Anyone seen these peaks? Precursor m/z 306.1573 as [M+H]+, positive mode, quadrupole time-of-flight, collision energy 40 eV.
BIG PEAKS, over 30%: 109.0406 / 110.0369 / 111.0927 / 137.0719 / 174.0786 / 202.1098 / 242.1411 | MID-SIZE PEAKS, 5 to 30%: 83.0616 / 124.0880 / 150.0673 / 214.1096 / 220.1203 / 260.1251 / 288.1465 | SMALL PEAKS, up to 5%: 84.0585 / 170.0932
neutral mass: 305.1488
formula: C14H19N5O3
fragments: 202.1098 C10H12N5+; 174.0786 C8H8N5+; 137.0719 C7H9N2O+; 111.0927 C6H11N2+; 109.0406 C5H5N2O+
smiles: CCn1nc(C)cc1C(=O)Nc1ccn(C(C)(C)C(=O)O)n1
